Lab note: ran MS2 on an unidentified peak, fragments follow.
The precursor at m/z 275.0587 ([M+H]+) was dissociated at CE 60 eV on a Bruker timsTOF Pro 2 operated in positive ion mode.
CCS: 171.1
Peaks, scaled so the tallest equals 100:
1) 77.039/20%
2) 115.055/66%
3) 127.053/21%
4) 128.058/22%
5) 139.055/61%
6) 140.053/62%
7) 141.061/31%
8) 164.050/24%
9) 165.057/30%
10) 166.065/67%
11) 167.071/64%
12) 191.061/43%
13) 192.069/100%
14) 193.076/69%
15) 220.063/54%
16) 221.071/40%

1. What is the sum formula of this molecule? C14H11ClN2O2
2. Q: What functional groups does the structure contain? carboxylic acid; benzene ring; aryl chloride
3. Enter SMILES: CC(=Cc1cccc(C(=O)O)c1Cl)c1cnccn1
